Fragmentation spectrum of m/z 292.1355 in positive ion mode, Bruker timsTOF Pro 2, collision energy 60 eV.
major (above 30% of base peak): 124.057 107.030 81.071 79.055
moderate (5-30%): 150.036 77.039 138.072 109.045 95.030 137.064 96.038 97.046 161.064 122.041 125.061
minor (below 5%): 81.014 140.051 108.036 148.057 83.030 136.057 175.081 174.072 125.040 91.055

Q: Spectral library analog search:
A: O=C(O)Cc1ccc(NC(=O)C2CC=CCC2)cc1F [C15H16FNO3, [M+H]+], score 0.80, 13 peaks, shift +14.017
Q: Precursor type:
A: [M+H]+
Q: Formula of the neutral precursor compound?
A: C16H18FNO3
Q: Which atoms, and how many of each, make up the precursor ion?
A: C16H19FNO3+
Q: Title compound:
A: methyl 2-[4-(cyclohex-3-ene-1-amido)-2-fluorophenyl]acetate
Q: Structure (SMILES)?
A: COC(=O)Cc1ccc(NC(=O)C2CC=CCC2)cc1F
